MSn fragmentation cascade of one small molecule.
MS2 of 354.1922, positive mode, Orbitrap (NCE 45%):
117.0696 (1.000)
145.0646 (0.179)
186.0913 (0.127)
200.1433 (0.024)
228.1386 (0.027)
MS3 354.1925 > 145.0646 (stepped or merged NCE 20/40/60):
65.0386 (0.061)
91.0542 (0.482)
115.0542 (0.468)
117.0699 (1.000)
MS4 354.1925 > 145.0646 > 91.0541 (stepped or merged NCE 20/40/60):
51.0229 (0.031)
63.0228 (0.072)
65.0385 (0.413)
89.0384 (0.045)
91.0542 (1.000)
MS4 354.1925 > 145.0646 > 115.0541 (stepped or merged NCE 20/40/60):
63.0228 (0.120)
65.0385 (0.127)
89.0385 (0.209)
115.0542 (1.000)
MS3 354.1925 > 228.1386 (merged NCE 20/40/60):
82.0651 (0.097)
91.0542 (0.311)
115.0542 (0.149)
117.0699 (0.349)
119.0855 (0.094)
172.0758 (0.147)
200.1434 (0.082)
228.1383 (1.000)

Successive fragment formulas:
C19H24N5O2+ -(C9H15N5O)-> C10H9O+ -(C3H2O)-> C7H7+
C19H24N5O2+ -(C9H15N5O)-> C10H9O+ -(CH2O)-> C9H7+
C19H24N5O2+ -(C4H6N4O)-> C15H18NO+
adduct: [M+H]+
formula: C19H23N5O2
smiles: NC(=O)c1ncn(C2CCN(C(=O)C3(c4ccccc4)CC3)CC2)c1N
